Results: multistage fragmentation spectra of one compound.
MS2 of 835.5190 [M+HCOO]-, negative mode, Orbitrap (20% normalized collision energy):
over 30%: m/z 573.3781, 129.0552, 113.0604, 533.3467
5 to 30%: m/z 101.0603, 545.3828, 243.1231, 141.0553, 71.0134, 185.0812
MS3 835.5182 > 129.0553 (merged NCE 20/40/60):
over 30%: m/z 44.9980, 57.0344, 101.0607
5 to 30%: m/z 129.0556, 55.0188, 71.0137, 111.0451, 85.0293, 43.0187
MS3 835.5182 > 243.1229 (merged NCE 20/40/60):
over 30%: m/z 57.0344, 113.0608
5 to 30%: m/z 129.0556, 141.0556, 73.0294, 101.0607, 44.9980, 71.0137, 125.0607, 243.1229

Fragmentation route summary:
C46H75O13- -(C40H66O10)-> C6H9O3-
FORMULA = C45H74O11
NAME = Oligomycin A
SMILES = CCC1C=CC=CCC(C)C(O)C(C)(O)C(=O)C(C)C(O)C(C)C(=O)C(C)C(O)C(C)C=CC(=O)OC2C(C)C(CC1)OC1(CCC(C)C(CC(C)O)O1)C2C
MAIN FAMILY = Streptomycetaceae
